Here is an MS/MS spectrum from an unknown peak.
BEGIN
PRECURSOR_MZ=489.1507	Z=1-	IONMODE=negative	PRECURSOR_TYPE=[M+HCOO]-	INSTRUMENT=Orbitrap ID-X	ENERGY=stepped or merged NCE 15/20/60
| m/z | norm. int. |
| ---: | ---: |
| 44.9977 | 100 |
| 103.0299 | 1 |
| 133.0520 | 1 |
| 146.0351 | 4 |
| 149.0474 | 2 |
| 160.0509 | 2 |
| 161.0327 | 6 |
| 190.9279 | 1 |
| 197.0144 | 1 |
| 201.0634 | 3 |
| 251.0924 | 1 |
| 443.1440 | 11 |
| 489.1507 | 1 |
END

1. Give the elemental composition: C21H19F3N6O2
2. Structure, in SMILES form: O=C(Cn1cnc2ncccc2c1=O)N1CC2CN(c3ccc(C(F)(F)F)cn3)CC2C1
